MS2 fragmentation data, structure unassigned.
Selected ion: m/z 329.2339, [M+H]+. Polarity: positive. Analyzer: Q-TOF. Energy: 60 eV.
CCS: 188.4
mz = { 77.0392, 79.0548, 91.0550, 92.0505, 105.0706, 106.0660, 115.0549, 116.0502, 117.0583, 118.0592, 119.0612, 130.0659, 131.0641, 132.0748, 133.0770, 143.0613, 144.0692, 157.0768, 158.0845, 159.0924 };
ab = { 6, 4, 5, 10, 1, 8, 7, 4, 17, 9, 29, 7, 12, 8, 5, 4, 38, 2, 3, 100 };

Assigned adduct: [M+H]+. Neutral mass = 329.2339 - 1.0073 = 328.2266 Da.
15 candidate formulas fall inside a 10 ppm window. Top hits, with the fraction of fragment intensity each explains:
C19H28N4O +1.0 ppm, 89%
C9H26F2N10O +2.2 ppm, 40%
C12H25FN10 +5.6 ppm, 48%
Top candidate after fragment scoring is C19H28N4O at +1.0 ppm with RDBE 8.
My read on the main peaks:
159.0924 C10H11N2+, loss of C9H18N2O
144.0692 C9H8N2+, loss of C10H21N2O
130.0659 C9H8N+, loss of C10H21N3O
119.0612 C7H7N2+, loss of C12H22N2O
106.0660 C7H8N+, loss of C12H21N3O
92.0505 C6H6N+, loss of C13H23N3O
77.0392 C6H5+, loss of C13H24N4O; phenyl
Q: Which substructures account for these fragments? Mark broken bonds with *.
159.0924 *CCc1nn(C)c2ccccc12
144.0692 *Cc1nn(C)c2ccccc12
119.0612 *c1nn(*)c2ccccc12
What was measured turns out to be C1CC(NC(=O)NCCc2nn(C)c3ccccc23)CCC1CC, i.e. C19H28N4O.
